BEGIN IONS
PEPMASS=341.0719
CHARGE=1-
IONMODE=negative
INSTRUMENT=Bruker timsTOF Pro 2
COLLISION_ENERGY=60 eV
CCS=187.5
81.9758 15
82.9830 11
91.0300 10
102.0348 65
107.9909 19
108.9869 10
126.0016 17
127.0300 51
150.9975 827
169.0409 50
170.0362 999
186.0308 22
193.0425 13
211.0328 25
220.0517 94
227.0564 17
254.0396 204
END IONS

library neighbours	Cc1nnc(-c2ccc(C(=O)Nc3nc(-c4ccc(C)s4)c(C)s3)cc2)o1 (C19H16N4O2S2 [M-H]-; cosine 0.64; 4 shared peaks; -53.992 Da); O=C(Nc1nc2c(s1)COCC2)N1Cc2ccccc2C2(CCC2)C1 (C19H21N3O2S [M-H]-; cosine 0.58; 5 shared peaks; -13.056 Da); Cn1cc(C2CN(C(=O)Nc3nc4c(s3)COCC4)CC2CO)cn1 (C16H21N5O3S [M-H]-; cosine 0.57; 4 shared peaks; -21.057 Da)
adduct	[M-H]-
formula	C16H14N4O3S
fragments	170.0362 C9H4N3O-, 169.0409 C10H5N2O-, 150.9975 C6H3N2OS-, 127.0300 C8H3N2-, 102.0348 C7H4N-
smiles	Cc1nnc(-c2cccc(C(=O)Nc3nc4c(s3)COCC4)c2)o1
